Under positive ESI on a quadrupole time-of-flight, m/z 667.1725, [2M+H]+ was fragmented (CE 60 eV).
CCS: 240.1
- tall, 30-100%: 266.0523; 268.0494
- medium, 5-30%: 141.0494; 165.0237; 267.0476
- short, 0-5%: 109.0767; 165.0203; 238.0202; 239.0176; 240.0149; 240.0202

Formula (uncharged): C15H16ClN5S
Top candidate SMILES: Cn1c(SCCCn2ccnc2)nnc1-c1cccc(Cl)c1
